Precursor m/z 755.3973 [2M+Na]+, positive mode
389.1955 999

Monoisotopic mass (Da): 366.2056
Molecular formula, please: C21H26N4O2
Looking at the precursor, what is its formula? C42H52N8NaO4+
Label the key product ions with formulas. 389.1955 C21H26N4NaO2+
MS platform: Bruker timsTOF Pro 2
Collision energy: 20 eV
Collision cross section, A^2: 270.6
